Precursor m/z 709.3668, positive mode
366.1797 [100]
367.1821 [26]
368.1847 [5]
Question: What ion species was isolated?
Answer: [2M+Na]+
Question: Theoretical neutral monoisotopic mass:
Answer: 343.1896
Question: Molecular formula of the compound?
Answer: C19H25N3O3
Question: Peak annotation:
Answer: 366.1797 C19H25N3NaO3+
Question: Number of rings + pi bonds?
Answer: 9
Question: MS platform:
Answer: Bruker timsTOF Pro 2
Question: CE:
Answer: 20/40/60 eV combined
Question: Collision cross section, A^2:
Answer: 253.0
